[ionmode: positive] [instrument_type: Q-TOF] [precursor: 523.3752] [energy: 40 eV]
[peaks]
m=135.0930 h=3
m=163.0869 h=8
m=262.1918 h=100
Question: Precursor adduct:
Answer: [2M+H]+
Question: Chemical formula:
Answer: C15H23N3O
Question: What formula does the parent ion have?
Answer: C30H47N6O2+
Question: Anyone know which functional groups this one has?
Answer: amide; pyrazole
Question: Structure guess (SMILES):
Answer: Cc1n[nH]c2c1CC(C(=O)NCC1CCCC1)CC2
